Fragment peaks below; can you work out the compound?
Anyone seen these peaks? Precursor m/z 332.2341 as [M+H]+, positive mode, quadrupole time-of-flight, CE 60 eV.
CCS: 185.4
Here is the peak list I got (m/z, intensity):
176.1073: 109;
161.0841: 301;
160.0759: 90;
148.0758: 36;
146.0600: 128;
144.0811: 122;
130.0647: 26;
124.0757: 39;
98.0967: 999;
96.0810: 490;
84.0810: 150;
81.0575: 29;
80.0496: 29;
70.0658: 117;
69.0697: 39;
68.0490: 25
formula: C19H29N3O2
smiles: COc1ccccc1NC1CCN(CC(=O)N2CCCCC2)CC1
